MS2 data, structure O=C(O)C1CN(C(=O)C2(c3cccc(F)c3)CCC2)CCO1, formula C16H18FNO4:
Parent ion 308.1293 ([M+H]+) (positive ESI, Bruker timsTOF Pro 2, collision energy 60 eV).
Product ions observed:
149.0765 9 C10H10F+
147.0610 5 C10H8F+
135.0602 4 C9H8F+
134.0529 15 C9H7F+
133.0454 8 C9H6F+
129.0698 5 C10H9+
128.0622 6 C10H8+
121.0454 25 C8H6F+
115.0547 4 C9H7+
109.0455 100 C7H6F+
101.0391 22 C8H5+
83.0299 6
Collision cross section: 163.0
